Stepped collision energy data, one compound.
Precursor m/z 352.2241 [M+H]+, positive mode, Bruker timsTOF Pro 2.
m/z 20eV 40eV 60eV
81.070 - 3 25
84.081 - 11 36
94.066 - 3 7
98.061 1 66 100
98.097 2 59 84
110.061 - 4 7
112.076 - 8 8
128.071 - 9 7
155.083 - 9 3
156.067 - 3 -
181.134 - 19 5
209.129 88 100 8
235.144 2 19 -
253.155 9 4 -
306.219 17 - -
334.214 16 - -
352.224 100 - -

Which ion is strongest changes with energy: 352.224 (C18H30N3O4+) at the low end, 98.061 (C5H8NO+) at the high end.
Fragments: 334.214 C18H28N3O3+, 306.219 C17H28N3O2+, 235.144 C13H19N2O2+, 209.129 C11H17N2O2+, 181.134 C10H17N2O+, 98.097 C6H12N+, 98.061 C5H8NO+, 84.081 C5H10N+
Formula: C18H29N3O4
Smiles: O=C(NC1(C(=O)O)CCCCC1)C1CCCN(C(=O)N2CCCC2)C1
